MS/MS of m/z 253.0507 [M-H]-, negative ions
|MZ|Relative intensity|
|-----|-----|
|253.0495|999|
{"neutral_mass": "254.0579", "formula": "C15H10O4", "precursor_ion": "C15H9O4-", "rdbe": "11", "instrument": "Orbitrap ID-X", "collision_energy": "NCE 20%"}
